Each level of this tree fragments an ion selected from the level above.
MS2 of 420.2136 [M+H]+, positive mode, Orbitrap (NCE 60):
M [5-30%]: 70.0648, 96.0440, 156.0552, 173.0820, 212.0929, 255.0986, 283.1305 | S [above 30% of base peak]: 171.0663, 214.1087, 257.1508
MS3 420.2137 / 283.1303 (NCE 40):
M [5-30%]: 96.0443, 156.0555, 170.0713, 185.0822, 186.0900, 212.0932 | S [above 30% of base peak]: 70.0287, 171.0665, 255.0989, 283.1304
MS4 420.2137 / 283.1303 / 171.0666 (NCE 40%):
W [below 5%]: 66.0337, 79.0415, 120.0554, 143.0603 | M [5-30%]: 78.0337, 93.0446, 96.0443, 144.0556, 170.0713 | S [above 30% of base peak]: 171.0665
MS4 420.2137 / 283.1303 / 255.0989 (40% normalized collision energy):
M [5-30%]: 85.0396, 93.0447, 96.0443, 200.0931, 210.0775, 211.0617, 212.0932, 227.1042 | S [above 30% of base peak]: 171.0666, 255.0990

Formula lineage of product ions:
C22H26N7O2+, minus C8H11NO gives C14H15N6O+, minus C5H8N2O gives C9H7N4+
C22H26N7O2+, minus C8H11NO gives C14H15N6O+, minus C2H4 gives C12H11N6O+
Molecular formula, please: C22H25N7O2
Tentative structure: COc1ccc(C)cc1NC(=O)N1CCN(c2ccc(Nc3ccccn3)nn2)CC1
